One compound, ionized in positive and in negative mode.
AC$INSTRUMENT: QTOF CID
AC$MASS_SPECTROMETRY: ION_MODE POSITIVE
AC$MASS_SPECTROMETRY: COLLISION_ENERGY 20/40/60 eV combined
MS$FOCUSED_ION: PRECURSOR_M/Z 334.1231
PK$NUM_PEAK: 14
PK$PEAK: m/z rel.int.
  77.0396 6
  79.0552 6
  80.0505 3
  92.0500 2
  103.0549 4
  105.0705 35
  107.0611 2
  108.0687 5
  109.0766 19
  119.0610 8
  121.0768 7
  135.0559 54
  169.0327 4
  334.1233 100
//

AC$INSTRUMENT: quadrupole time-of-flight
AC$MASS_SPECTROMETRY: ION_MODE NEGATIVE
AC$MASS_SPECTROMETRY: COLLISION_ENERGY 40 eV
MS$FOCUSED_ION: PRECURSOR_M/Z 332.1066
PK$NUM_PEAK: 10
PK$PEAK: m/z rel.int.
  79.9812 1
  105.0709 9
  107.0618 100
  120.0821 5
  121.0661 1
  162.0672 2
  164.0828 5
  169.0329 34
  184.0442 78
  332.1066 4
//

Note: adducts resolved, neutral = 333.1158 from 334.1231 as [M+H]+; 333.1139 from 332.1066 as [M-H]-.
formula: C16H19N3O3S
fragments: from the [M+H]+ precursor, 135.0559 C7H7N2O+; 121.0768 C7H9N2+; 119.0610 C7H7N2+; 109.0766 C6H9N2+; 105.0705 C8H9+
smiles: Cc1ccc(C)c(S(=O)(=O)NCC(=O)Nc2ccc(C)nc2)c1
